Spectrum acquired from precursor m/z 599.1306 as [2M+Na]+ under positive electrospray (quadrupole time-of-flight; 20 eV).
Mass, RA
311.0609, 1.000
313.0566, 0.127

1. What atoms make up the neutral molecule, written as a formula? C10H16N4O2S2
2. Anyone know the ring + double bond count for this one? 5
